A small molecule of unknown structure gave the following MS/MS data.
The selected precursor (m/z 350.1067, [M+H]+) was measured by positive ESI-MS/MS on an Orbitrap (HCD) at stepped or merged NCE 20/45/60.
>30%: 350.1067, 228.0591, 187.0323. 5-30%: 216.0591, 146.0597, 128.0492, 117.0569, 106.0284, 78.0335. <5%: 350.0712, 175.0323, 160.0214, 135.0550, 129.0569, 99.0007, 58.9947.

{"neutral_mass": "349.0997", "formula": "C18H15N5OS", "rdbe": "14", "smiles": "Cc1nn2c(CNC(=O)c3cccnc3)c(-c3ccccc3)nc2s1", "name": "N-({2-METHYL-6-PHENYLIMIDAZO[2,1-B][1,3,4]THIADIAZOL-5-YL}METHYL)PYRIDINE-3-CARBOXAMIDE"}
